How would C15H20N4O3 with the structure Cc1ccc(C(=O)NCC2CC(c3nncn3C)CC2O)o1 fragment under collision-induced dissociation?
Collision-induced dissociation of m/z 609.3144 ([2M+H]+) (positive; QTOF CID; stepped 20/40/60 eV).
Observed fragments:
162.1023 40
205.1087 9
287.1510 25
305.1623 100
CCS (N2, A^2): 237.7
